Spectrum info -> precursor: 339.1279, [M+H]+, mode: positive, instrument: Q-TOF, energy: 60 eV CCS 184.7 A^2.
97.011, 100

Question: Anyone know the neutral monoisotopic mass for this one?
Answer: 338.1201
Question: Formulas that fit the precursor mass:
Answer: C18H18N4OS (+1.5 ppm), C16H25Cl2FO2 (-2.8 ppm), C14H24Cl2F4 (+4.4 ppm), C14H18N4O6 (-5.9 ppm), C11H23N4O4PS (+8.5 ppm); 72 CHNOPSFCl formulas within 10 ppm
Question: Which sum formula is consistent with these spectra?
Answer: C18H18N4OS
Question: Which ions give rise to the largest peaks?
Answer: 97.011 C5H5S+
Question: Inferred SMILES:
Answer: O=C(c1cnc2ccccc2n1)N1CCN(Cc2ccsc2)CC1
